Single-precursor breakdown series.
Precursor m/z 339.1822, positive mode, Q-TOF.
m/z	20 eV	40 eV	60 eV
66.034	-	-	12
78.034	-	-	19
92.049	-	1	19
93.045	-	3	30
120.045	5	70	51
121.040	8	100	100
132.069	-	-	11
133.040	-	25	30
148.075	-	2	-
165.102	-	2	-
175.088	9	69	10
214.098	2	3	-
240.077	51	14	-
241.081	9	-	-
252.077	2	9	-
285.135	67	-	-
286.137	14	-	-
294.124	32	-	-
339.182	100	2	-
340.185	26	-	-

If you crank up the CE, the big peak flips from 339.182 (C19H23N4O2+) to 121.040 (C6H5N2O+).
- Determine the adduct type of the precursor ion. [M+H]+
- Give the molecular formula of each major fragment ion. 294.124 C17H16N3O2+; 285.135 C15H17N4O2+; 240.077 C13H10N3O2+; 175.088 C10H11N2O+; 133.040 C7H5N2O+; 132.069 C8H8N2+; 121.040 C6H5N2O+; 120.045 C7H6NO+
- Write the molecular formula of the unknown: C19H22N4O2
- Predicted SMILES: CCNC(=O)c1ccc(NC(=O)c2ccc(NCC3CC3)nc2)cc1
